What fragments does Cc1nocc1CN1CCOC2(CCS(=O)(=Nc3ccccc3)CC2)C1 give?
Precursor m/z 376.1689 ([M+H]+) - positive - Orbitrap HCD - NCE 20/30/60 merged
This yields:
mz,intensity
65.0383,45
68.0493,72
92.0493,100
96.0443,36
186.0948,24
267.1166,21
269.1320,26
376.1685,56
